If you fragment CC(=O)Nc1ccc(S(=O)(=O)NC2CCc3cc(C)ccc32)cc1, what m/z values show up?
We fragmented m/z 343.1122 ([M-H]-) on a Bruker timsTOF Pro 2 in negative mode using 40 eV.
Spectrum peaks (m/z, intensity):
m/z:343.1136 h:9 annotation:C18H19N2O3S-
m/z:213.0342 h:55 annotation:C8H9N2O3S-
m/z:197.0030 h:72 annotation:C7H5N2O3S-
m/z:171.0223 h:5 annotation:C6H7N2O2S-
m/z:149.0715 h:14
m/z:149.0485 h:24
m/z:148.0644 h:27
m/z:134.0609 h:52 annotation:C8H8NO-
m/z:134.0244 h:8
m/z:133.0532 h:100 annotation:C8H7NO-
m/z:133.0406 h:27
m/z:118.0302 h:9 annotation:C7H4NO-
m/z:106.0537 h:3
m/z:92.0505 h:17 annotation:C6H6N-
m/z:91.0432 h:4 annotation:C6H5N-
m/z:77.9658 h:4 annotation:NO2S-
CCS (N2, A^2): 185.8
